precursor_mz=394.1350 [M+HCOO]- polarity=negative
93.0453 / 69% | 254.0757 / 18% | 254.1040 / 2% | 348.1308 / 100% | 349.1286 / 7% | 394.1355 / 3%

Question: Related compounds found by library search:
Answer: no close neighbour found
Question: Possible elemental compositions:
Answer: C16H20FN5OS (-1.3 ppm), C19H19N5S (+1.9 ppm), C8H22ClF2N9S (-2.1 ppm), C10H23Cl2F2N7 (+2.3 ppm), C18H21ClFN3O (+3.1 ppm); 65 CHNOPSFCl formulas within 10 ppm
Question: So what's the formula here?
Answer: C16H20FN5OS
Question: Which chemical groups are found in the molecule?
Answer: tertiary amine; urea; pyridine; pyrrolidine; thiazole
Question: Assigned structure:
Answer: Cc1nc(CN2CC(F)CC2CNC(=O)Nc2cccnc2)cs1
Question: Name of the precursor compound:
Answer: 3-{[(2S,4S)-4-fluoro-1-[(2-methyl-1,3-thiazol-4-yl)methyl]pyrrolidin-2-yl]methyl}-1-(pyridin-3-yl)urea
Question: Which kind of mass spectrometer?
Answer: Bruker timsTOF Pro 2
Question: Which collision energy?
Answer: 20 eV
Question: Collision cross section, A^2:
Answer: 193.3
